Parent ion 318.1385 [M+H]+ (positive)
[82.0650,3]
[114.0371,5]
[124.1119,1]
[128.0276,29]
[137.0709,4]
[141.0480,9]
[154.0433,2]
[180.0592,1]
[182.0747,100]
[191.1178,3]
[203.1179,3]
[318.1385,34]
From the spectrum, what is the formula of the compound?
C15H19N5OS
Fragment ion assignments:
182.0747 C8H12N3S+; 141.0480 C6H9N2S+; 137.0709 C7H9N2O+; 128.0276 C4H6N3S+
What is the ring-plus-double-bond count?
9
Suggested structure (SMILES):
Cc1nsc(N2CCC(COc3ccc(C4CC4)nn3)C2)n1
Instrument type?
Orbitrap ID-X
Collision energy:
NCE 30
